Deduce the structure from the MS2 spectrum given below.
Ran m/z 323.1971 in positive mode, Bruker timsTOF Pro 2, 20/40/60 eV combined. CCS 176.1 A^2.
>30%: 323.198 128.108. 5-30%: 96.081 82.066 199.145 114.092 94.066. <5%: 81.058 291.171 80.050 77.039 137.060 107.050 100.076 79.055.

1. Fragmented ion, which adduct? [M+H]+
2. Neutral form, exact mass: 322.1893
3. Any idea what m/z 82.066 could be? C5H8N+
4. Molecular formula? C17H26N2O4
5. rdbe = 6
6. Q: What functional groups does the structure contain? amide, methoxy, tertiary amine, benzene ring, pyrrolidine
7. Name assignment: N-{[(2S,4S)-4-methoxy-1-methylpyrrolidin-2-yl]methyl}-2-(3-methoxyphenoxy)-N-methylacetamide
8. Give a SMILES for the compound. c1c(OC)cccc1OCC(=O)N(C)CC1CC(OC)CN1C
